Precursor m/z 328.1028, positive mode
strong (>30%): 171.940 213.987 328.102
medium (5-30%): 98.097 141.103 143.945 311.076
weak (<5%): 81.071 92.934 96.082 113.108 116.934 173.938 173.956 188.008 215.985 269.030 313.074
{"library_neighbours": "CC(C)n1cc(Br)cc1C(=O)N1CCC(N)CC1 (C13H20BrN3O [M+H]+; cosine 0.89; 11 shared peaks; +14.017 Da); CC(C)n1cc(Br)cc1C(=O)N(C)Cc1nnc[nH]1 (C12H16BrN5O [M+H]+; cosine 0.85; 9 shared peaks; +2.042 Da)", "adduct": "[M+H]+", "neutral_mass": "327.0946", "formula": "C14H22BrN3O", "fragments": "213.987 C8H9BrNO+, 171.940 C5H3BrNO+, 143.945 C4H3BrN+", "smiles": "CC(C)n1cc(Br)cc1C(=O)N1CCCCC1CN", "name": "1-{1-[4-bromo-1-(propan-2-yl)-1H-pyrrole-2-carbonyl]piperidin-2-yl}methanamine", "instrument": "Bruker timsTOF Pro 2", "collision_energy": "20/40/60 eV combined", "ccs": "175.8"}
